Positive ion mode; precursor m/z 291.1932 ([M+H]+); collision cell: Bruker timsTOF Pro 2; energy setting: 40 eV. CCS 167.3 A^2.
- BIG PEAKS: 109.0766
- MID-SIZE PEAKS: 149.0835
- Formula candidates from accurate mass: C14H22N6O (+1.4 ppm), C11H23FN6O2 (-2.5 ppm), C16H28F2S (-7.1 ppm); 12 CHNOPSFCl formulas within 10 ppm
- Which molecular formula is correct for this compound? C14H22N6O
- Can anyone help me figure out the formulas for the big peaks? 149.0835 C7H9N4+; 109.0766 C6H9N2+
- Inferred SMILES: c1(C)c(CN2CC(OC)CC2c2nc(C)n[nH]2)cnn1C
